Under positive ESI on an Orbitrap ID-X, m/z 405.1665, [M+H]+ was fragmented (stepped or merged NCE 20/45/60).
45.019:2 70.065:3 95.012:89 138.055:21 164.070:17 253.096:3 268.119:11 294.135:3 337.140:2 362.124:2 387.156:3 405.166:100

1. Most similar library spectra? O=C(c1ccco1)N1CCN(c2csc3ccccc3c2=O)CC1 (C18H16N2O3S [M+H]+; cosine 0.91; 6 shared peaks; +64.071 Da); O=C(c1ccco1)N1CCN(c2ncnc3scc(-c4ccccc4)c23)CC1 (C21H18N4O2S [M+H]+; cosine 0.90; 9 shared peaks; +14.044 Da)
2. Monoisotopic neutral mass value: 404.1597
3. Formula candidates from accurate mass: C21H20N6O3 (-1.2 ppm), C14H25F4N4O3P (-2.0 ppm), C15H34Cl2N4S2 (-2.4 ppm), C17H28ClF3O5 (+3.7 ppm), C14H25N6O6P (+4.7 ppm); 74 CHNOPSFCl formulas within 5 ppm
4. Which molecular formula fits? C21H20N6O3
5. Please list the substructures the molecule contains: amide; methoxy; benzene ring; piperazine; furan; pyrazole; pyrimidine
6. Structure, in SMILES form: o1cccc1C(=O)N1CCN(c2ncnc3c2cnn3-c2ccc(OC)cc2)CC1
